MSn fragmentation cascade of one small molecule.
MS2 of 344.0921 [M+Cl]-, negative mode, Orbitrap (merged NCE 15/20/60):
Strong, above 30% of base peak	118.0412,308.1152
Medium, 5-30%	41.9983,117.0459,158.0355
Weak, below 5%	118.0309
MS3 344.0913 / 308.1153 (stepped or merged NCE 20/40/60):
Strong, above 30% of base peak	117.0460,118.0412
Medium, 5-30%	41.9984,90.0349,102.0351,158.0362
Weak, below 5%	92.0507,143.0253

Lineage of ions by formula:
C16H15ClN5O2-, minus ClH gives C16H14N5O2-
formula: C16H15N5O2
name: 2-(2H-benzotriazol-2-yl)-N'-[(E)-(2-methoxyphenyl)methylidene]acetohydrazide
smiles: COc1ccccc1C=NNC(=O)Cn1nc2ccccc2n1
